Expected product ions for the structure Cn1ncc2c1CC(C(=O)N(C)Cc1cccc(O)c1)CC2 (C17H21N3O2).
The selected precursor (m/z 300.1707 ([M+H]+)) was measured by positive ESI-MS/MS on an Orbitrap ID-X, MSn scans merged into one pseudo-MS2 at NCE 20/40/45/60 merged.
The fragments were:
Mass INTENSITY
42.034 39
51.023 249
53.039 60
55.018 110
67.054 44
77.038 99
79.054 144
91.054 49
93.057 64
94.065 126
95.049 456
105.045 70
107.049 938
108.081 32
119.060 40
120.068 32
133.076 56
135.092 999
138.091 34
300.171 816
